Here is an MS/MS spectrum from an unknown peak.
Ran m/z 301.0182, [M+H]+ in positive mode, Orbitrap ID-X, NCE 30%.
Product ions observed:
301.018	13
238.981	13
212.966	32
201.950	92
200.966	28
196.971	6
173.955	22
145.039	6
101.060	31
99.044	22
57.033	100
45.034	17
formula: C11H13BrN2O3
smiles: O=C(NCC1COCCO1)c1ncccc1Br
